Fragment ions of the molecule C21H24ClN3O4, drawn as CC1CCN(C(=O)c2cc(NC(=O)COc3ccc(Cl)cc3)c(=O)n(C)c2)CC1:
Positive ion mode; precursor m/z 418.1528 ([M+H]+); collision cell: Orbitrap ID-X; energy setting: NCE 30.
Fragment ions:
- 250.1544 <145> = C13H20N3O2+
- 262.1548 <1000> = C14H20N3O2+
- 273.1471 <272>
- 290.1498 <176> = C15H20N3O3+
- 319.0479 <89> = C15H12ClN2O4+
- 400.1412 <194> = C21H23ClN3O3+
- 418.1528 <308> = C21H25ClN3O4+
